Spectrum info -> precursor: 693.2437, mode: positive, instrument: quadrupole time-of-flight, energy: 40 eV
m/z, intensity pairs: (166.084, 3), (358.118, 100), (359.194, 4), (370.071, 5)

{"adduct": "[2M+Na]+", "formula": "C19H17N3O3", "rdbe": "13", "smiles": "Cc1onc(-c2ccccn2)c1C(=O)NC1c2ccccc2CC1O"}
